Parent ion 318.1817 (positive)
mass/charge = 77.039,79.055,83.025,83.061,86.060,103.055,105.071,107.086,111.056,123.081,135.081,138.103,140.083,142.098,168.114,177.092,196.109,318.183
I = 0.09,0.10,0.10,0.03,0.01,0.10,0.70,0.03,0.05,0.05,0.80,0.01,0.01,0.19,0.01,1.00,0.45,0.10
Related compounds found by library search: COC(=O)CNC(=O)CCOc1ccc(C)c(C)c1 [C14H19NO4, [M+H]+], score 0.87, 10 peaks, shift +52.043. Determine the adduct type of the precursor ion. [M+H]+. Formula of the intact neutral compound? C17H23N3O3. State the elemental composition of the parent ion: C17H24N3O3+. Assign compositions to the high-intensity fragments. 196.109 C9H14N3O2+, 177.092 C11H13O2+, 142.098 C6H12N3O+, 135.081 C9H11O+, 105.071 C8H9+, 103.055 C8H7+, 83.025 C3H3N2O+, 79.055 C6H7+. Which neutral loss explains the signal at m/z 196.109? C8H10O. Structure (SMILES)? Cc1ccc(C)c(OCCC(=O)N(C)C(C)c2nc(C)no2)c1. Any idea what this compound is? 3-(2,5-dimethylphenoxy)-N-methyl-N-[1-(3-methyl-1,2,4-oxadiazol-5-yl)ethyl]propanamide. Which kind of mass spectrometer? Bruker timsTOF Pro 2. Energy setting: 20/40/60 eV combined. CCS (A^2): 182.2.
